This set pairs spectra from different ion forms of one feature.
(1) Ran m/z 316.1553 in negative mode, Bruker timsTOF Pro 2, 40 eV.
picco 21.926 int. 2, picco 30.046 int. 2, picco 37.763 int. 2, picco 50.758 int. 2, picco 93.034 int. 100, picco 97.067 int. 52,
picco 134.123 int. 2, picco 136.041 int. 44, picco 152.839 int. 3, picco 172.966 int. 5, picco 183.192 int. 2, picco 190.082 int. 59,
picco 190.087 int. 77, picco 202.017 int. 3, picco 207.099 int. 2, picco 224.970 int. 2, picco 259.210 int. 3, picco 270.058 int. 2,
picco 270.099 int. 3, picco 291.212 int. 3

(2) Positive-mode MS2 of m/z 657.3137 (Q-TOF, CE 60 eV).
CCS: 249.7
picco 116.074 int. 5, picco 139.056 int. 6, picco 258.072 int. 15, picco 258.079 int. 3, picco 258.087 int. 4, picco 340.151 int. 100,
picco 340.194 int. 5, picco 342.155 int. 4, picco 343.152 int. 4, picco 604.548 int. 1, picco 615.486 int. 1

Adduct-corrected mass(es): 317.1626 from 316.1553 as [M-H]-, 317.1622 from 657.3137 as [2M+Na]+.
FORMULA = C18H23NO4
FRAGMENTS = from the [M-H]- precursor, 190.087 C11H12NO2-; 136.041 C7H6NO2-; 97.067 C6H9O-; 93.034 C6H5O-
SMILES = O=C(O)C1CCN(C(=O)c2ccccc2OC2CCCCC2)C1
